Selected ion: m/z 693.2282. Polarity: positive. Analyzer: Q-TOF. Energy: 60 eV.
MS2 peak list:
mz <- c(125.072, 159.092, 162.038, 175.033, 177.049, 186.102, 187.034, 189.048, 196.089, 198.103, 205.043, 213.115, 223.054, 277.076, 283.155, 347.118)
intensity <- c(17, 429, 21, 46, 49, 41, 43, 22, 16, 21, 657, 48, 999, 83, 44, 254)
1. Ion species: [2M+H]+
2. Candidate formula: C16H18N4O3S
3. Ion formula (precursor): C32H37N8O6S2+
4. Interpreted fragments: 223.054 C10H11N2O2S+; 205.043 C10H9N2OS+; 177.049 C9H9N2S+; 175.033 C9H7N2S+; 159.092 C10H11N2+
5. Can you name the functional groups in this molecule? sulfone, benzene ring, imidazole
6. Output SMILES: n1c(CS(=O)(=O)c2nccn2-c2ccccc2C)noc1C(C)C
